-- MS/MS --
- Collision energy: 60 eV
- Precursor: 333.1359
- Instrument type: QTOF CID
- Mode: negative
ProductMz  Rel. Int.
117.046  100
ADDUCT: [M-H]-
CANDIDATE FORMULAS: C19H18N4O2 (+0.6 ppm), C8H21ClF2N8O2 (-3.7 ppm), C9H25ClFN6O2P (-5.2 ppm), C13H26ClF3N2S (-7.6 ppm); 57 CHNOPSFCl formulas within 10 ppm
FORMULA: C19H18N4O2
PRECURSOR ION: C19H17N4O2-
FRAGMENTS: 117.046 C7H5N2-
GROUPS: amide, lactam, benzene ring, imidazole
SMILES: c1ccc2c(c1)ncn2CCC(=O)Nc1ccc2c(c1)CCC(=O)N2
